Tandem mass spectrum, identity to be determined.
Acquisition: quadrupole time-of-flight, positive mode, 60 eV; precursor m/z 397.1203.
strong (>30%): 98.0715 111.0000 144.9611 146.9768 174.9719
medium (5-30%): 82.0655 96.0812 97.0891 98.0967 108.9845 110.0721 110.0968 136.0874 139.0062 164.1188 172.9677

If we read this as [M+H]+, the neutral should be 397.1203 - 1.0073 = 396.1130 Da.
Mass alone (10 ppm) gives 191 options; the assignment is C18H22Cl2N4O2, error +2.6 ppm, RDBE 9.
Main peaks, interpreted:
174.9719 C7H5Cl2O+, loss of C11H18N4O
146.9768 C6H5Cl2+, loss of C12H18N4O2
144.9611 C6H3Cl2+, loss of C12H20N4O2
111.0000 C6H4Cl+, loss of C12H19ClN4O2
108.9845 C6H2Cl+, loss of C12H21ClN4O2
98.0967 C6H12N+, loss of C12H11Cl2N3O2
98.0715 C4H8N3+, loss of C14H15Cl2NO2
96.0812 C6H10N+, loss of C12H13Cl2N3O2
82.0655 C5H8N+, loss of C13H15Cl2N3O2
Possible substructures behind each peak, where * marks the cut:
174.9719 *COc1cc(Cl)cc(Cl)c1
146.9768 *c1cc(Cl)cc(Cl)c1
144.9611 *c1cc(Cl)cc(Cl)c1
98.0967 *CC1CCCN(*)C1
We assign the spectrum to 2-(3,5-dichlorophenoxy)-1-{3-[(3,5-dimethyl-1H-1,2,4-triazol-1-yl)methyl]piperidin-1-yl}ethan-1-one, formula C18H22Cl2N4O2, SMILES Cc1nc(C)n(CC2CCCN(C(=O)COc3cc(Cl)cc(Cl)c3)C2)n1.
